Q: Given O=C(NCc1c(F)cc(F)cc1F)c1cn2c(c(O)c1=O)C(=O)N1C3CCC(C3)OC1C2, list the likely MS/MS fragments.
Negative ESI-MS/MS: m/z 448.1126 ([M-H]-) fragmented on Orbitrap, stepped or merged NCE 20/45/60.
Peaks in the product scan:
(448.110, 100%)
(364.054, 13%)
(286.082, 65%)
(202.025, 53%)
(201.017, 19%)
(177.030, 67%)
(176.022, 30%)
(131.011, 10%)
